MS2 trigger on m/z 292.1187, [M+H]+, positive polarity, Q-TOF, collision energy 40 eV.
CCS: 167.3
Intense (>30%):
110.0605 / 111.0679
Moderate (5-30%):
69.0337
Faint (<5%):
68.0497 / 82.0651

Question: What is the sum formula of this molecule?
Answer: C15H17NO5
Question: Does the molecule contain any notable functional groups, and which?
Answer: ester, methoxy, benzene ring
Question: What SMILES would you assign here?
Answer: COC(=O)c1ccc(OCc2nc(C)c(C)o2)c(OC)c1
